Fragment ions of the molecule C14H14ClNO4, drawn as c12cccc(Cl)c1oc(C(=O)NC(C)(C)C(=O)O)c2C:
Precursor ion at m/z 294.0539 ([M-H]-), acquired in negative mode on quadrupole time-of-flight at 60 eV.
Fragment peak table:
167.028 100 C9H8ClO-
131.037 68
146.063 43 C9H8NO-
150.996 28 C8H4ClO-
131.049 17 C9H7O-
101.040 13 C8H5-
90.035 12
103.055 11 C8H7-
157.028 11
191.026 9
156.046 9 C10H6NO-
207.060 8
